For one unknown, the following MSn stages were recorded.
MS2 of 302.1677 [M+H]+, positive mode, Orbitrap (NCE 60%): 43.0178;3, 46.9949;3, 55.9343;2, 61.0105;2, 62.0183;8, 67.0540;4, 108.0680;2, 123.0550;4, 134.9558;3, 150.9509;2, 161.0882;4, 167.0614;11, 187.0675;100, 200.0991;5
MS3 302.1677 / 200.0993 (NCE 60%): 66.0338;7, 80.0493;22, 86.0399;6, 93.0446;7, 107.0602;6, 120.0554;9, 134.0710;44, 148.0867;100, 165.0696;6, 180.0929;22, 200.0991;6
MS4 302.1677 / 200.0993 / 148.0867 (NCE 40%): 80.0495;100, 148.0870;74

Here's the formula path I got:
C14H22F2N3O2+, minus C5H10O2 gives C9H12F2N3+, minus CH2F2 gives C8H10N3+
{"formula": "C14H21F2N3O2", "smiles": "Cc1nn(CC(F)F)c(C)c1C(=O)N(C)C1CCCOC1"}
